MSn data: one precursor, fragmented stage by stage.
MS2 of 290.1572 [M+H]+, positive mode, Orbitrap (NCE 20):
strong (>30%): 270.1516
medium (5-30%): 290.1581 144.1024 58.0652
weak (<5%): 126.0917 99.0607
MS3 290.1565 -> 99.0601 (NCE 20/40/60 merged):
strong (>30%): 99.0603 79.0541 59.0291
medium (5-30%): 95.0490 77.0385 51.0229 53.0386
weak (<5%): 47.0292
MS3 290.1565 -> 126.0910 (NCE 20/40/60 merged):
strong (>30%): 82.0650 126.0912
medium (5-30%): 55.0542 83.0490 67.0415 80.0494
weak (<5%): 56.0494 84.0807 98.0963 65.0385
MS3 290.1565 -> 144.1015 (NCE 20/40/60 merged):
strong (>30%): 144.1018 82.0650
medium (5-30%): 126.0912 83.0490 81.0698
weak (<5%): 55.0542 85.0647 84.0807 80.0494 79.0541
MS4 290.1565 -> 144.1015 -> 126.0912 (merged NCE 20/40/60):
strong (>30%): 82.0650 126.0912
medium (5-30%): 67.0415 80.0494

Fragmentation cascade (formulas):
C14H22F2NO3+ -(C8H14FNO3)-> C6H8F+
C14H22F2NO3+ -(C7H10F2O2)-> C7H12NO+
C14H22F2NO3+ -(C7H8F2O)-> C7H14NO2+ -(H2O)-> C7H12NO+
- Provide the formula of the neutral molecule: C14H21F2NO3
- Translate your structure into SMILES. O=C(O)CC1CCN(C(=O)C2CCC(F)(F)CC2)CC1
